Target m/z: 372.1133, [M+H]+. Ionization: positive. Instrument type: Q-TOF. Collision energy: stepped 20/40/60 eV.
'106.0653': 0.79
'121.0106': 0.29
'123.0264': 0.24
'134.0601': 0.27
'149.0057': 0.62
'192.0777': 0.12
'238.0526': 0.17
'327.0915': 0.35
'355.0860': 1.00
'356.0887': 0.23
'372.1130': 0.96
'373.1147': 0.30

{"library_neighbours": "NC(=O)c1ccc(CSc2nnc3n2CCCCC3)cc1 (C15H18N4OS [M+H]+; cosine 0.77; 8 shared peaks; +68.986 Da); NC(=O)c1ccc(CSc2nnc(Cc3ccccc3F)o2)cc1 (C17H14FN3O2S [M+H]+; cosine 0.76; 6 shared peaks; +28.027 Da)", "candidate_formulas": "C12H12F3N9O2 (-1.6 ppm), C17H17N5O3S (+2.2 ppm), C10H19F5N3O4P (+7.2 ppm); 114 CHNOPSFCl formulas within 10 ppm", "formula": "C17H17N5O3S", "smiles": "c1(CSc2nc3nc(C)c(CC(=O)O)c(C)n3n2)ccc(C(N)=O)cc1", "name": "2-(2-{[(4-carbamoylphenyl)methyl]sulfanyl}-5,7-dimethyl-[1,2,4]triazolo[1,5-a]pyrimidin-6-yl)acetic acid"}
